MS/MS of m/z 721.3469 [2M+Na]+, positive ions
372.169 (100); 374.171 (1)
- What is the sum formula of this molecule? C21H23N3O2
- Parent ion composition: C42H46N6NaO4+
- Annotate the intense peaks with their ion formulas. 372.169 C21H23N3NaO2+
- Instrument: Bruker timsTOF Pro 2
- Which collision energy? 20 eV
- Collision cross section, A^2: 281.8
